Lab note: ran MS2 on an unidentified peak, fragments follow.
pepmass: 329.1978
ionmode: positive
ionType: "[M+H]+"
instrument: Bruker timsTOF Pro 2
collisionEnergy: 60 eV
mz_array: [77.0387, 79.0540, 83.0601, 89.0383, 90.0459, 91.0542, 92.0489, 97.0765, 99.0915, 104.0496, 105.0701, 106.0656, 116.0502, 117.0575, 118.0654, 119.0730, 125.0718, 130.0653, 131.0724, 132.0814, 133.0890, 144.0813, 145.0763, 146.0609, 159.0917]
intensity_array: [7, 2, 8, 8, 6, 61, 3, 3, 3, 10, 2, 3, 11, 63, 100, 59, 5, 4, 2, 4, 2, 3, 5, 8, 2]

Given [M+H]+, one obtains M = 329.1978 - 1.0073 = 328.1905 Da.
Exam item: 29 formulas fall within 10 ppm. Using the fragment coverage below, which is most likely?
C11H24N10S -0.3 ppm, 96%
C18H24N4O2 +1.8 ppm, 100%
C11H21FN10O +6.5 ppm, 100%
C13H22F2N8 -9.2 ppm, 96%
C16H23F3N4 +9.3 ppm, 96%
Fragment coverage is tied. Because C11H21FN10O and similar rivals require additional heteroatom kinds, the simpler C18H24N4O2 is chosen (+1.8 ppm; RDBE 9).
Taking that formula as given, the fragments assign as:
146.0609 C9H8NO+, loss of C9H17N3O
119.0730 C8H9N+, loss of C10H16N3O2
118.0654 C8H8N+, loss of C10H17N3O2
117.0575 C8H7N+, loss of C10H18N3O2
116.0502 C8H6N+, loss of C10H19N3O2
104.0496 C7H6N+, loss of C11H19N3O2
91.0542 C7H7+, loss of C11H18N4O2
Fragment-to-structure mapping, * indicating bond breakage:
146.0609 *CNc1cc(C(*)=O)ccc1C
119.0730 *CNc1cc(*)ccc1C
118.0654 *CNc1cc(*)ccc1C
117.0575 *CNc1cc(*)ccc1C
What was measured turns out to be CCCCc1noc(CNc2cc(C(=O)NC3CC3)ccc2C)n1, i.e. C18H24N4O2.
